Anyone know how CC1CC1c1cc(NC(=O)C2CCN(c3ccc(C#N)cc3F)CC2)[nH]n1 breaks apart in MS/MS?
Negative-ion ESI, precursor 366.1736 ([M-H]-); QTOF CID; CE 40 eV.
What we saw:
135.037:100[C7H4FN2-] 136.088:46[C7H10N3-] 162.068:20[C8H8N3O-] 209.071:6[C13H9N2O-] 115.031:4[C7H3N2-] 366.173:3[C20H21FN5O-] 230.129:3[C13H16N3O-] 134.072:3[C7H8N3-]
Ion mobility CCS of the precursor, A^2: 200.6
